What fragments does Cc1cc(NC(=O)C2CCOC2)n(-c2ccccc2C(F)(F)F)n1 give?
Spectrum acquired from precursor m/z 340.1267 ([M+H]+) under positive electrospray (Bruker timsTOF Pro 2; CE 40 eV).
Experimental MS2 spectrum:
137.052 (55), 202.079 (128), 222.084 (999), 234.085 (241), 242.091 (171, C11H11F3N3+), 248.064 (175), 254.090 (22, C12H11F3N3+)
